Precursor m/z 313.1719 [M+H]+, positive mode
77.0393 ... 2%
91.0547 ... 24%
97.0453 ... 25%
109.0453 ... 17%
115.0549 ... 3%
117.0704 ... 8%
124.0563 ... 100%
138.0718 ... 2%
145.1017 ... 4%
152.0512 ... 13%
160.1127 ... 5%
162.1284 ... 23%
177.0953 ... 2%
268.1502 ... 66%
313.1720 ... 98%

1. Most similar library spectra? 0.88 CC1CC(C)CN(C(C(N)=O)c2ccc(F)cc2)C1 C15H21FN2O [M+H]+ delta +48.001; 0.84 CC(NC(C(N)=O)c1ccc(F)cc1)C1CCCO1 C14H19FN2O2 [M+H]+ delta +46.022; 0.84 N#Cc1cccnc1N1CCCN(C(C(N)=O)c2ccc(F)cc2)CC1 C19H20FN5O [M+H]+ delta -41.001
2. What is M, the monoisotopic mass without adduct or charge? 312.1638
3. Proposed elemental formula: C19H21FN2O
4. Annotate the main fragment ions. 268.1502 C18H19FN+; 152.0512 C8H7FNO+; 145.1017 C11H13+; 124.0563 C7H7FN+; 117.0704 C9H9+; 109.0453 C7H6F+; 97.0453 C6H6F+; 91.0547 C7H7+
5. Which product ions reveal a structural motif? 109.0453 = fluorobenzyl, 91.0547 = benzyl/tropylium
6. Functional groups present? amide; tertiary amine; benzene ring; piperidine; aryl fluoride
7. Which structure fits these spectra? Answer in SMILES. NC(=O)C(c1ccc(F)cc1)N1CCCC(c2ccccc2)C1
8. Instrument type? Bruker timsTOF Pro 2
9. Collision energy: stepped 20/40/60 eV
10. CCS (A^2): 174.8
